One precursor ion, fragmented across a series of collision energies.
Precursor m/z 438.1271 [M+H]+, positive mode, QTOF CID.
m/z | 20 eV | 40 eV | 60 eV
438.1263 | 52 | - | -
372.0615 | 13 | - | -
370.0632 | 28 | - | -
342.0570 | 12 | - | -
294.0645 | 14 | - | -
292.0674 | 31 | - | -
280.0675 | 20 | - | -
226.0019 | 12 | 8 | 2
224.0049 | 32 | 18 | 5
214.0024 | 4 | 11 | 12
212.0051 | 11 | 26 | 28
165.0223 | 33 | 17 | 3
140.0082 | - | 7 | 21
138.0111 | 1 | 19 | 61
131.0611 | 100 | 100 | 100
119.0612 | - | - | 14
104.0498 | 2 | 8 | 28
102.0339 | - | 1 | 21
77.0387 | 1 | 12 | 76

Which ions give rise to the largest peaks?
370.0632 C16H13ClN7S+; 292.0674 C14H15ClN3S+; 280.0675 C13H15ClN3S+; 224.0049 C9H7ClN3S+; 212.0051 C8H7ClN3S+; 119.0612 C7H7N2+; 77.0387 C6H5+
Which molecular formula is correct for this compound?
C21H20ClN7S
What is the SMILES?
Clc1ccccc1-c1nnc(SCc2nnnn2-c2ccccc2)n1C1CCCC1
